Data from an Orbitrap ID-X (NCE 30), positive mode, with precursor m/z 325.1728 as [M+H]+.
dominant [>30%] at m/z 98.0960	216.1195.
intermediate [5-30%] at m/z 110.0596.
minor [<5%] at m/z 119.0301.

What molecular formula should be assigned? C17H22F2N2O2
Q: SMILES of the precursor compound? Cc1cnccc1OCC1CCN(C(=O)C2CC(F)(F)C2)CC1
